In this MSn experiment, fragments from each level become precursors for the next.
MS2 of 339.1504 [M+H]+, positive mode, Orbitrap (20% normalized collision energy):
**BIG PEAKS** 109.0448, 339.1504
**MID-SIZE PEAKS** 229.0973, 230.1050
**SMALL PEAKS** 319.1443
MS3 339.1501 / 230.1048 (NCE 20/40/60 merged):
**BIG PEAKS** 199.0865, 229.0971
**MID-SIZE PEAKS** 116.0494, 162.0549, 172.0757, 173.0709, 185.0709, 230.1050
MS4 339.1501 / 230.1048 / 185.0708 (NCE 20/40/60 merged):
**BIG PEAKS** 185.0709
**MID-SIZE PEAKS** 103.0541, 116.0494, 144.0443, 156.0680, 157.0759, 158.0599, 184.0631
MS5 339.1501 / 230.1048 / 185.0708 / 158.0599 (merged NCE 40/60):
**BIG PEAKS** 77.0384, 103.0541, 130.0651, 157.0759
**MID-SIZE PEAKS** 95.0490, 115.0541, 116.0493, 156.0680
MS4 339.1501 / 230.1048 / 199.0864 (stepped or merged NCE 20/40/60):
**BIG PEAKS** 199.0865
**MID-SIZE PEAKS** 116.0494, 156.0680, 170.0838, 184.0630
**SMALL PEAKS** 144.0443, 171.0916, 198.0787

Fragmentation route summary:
C20H20FN2O2+, minus C7H6F gives C13H14N2O2+, minus C2H5O gives C11H9N2O+, minus CHN gives C10H8NO+
C20H20FN2O2+, minus C7H6F gives C13H14N2O2+, minus CH3O gives C12H11N2O+
FORMULA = C20H19FN2O2
SMILES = Fc1ccc(COc2cccc3ccc(N4CCOCC4)nc23)cc1
